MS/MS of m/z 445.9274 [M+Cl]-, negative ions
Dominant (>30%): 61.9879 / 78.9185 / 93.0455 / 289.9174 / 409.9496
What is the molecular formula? C15H15Br2N3O. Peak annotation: 409.9496 C15H14Br2N3O-, 289.9174 C9H10Br2N-, 93.0455 C5H5N2-, 78.9185 Br-. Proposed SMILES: CC(C)c1cc(Br)c(NC(=O)Nc2cccnc2)c(Br)c1. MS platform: Orbitrap ID-X, MSn scans merged into one pseudo-MS2. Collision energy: stepped or merged NCE 15/20/40/60.
